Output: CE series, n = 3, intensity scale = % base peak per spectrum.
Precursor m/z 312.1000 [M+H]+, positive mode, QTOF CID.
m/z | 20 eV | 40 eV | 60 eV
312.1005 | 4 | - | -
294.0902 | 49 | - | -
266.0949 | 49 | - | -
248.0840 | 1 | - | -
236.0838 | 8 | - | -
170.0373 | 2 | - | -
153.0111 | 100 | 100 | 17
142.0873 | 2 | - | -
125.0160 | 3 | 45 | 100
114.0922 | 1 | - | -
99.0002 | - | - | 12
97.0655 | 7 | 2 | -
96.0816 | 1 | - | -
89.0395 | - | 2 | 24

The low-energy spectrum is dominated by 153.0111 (C8H6ClO+), the high-energy spectrum by 125.0160 (C7H6Cl+).
Fragmentation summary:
294.0902 C15H17ClNO3+; 266.0949 C14H17ClNO2+; 153.0111 C8H6ClO+; 125.0160 C7H6Cl+; 89.0395 C7H5+
State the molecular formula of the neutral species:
C15H18ClNO4
Give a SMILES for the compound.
O=C(NCC1(C(=O)O)CCOCC1)c1cccc(Cl)c1C
